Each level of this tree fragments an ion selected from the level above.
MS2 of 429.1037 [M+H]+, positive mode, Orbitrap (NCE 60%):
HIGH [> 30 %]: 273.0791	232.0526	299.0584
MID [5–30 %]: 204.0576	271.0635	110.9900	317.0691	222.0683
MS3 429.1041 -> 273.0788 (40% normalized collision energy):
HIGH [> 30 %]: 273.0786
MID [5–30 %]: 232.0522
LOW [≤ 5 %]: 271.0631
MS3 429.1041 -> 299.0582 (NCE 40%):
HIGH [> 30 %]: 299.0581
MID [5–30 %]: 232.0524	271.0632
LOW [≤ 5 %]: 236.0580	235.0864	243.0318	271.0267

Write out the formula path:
C22H22ClN2O3S+ -(C7H8O2S)-> C15H14ClN2O+
C22H22ClN2O3S+ -(C6H10OS)-> C16H12ClN2O2+
1. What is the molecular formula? C22H21ClN2O3S
2. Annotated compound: ethyl 2-amino-1-(4-chlorophenyl)-5-oxo-4-(2-thienyl)-1,4,5,6,7,8-hexahydro-3-quinolinecarboxylate
3. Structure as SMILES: C(C)OC(=O)C1=C(N)N(c2ccc(Cl)cc2)C2=C(C(=O)CCC2)C1c1cccs1
